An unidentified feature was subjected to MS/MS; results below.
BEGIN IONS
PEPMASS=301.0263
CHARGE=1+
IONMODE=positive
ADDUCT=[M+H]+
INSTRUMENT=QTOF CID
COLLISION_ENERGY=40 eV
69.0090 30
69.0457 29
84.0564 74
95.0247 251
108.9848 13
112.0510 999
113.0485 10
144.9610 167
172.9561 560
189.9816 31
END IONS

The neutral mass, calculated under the [M+H]+ assumption, is 301.0263 - 1.0073 = 300.0190 Da.
71 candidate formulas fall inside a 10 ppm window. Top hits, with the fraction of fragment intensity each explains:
C9H8F4N2O3S -0.5 ppm, 100%
C8H9N6O3PS -1.4 ppm, 100%
C9H9ClN6O2S -2.0 ppm, 100%
C11H10Cl2N4O2 +3.1 ppm, 100%
Rather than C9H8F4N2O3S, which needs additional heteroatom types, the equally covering C11H10Cl2N4O2 is selected (+3.1 ppm, RDBE 8).
Subformula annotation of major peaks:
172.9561 C7H3Cl2O+, loss of C4H8N4O
144.9610 C6H3Cl2+, loss of C5H8N4O2
112.0510 C4H6N3O+, loss of C7H5Cl2NO
95.0247 C4H3N2O+, loss of C7H8Cl2N2O
84.0564 C3H6N3+, loss of C8H5Cl2NO2
Identity: N-[2-(5-amino-1,3,4-oxadiazol-2-yl)ethyl]-2,5-dichlorobenzamide, C11H10Cl2N4O2, structure Nc1nnc(CCNC(=O)c2cc(Cl)ccc2Cl)o1.
